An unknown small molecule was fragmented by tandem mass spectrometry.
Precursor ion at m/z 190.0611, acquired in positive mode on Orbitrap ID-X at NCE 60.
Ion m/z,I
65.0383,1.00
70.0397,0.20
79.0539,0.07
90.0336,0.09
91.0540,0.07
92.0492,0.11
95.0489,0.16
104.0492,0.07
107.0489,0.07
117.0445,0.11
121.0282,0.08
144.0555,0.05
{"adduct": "[M+H]+", "formula": "C9H7N3O2", "smiles": "O=C(O)c1cccc(-n2cncn2)c1"}
